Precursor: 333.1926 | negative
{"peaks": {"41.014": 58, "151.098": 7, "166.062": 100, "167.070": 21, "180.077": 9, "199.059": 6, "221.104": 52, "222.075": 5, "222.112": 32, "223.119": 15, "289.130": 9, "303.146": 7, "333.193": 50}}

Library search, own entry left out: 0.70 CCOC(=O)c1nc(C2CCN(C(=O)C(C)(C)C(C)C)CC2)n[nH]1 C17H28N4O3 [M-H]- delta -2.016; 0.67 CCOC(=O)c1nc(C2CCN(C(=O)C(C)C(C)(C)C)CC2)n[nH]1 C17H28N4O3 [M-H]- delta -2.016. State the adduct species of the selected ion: [M-H]-. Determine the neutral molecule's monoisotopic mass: 334.2005. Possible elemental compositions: C17H34O2S2 (-0.4 ppm), C12H27ClN8O (+0.7 ppm), C11H27N8O2P (+1.2 ppm), C17H26N4O3 (-1.8 ppm); 10 CHNOPSFCl formulas within 5 ppm. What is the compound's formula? C17H26N4O3. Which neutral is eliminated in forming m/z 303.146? C2H6. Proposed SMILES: C=CC(C)(CC)C(=O)N1CCC(c2nc(C(=O)OCC)n[nH]2)CC1. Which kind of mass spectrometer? Orbitrap ID-X. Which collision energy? NCE 45.
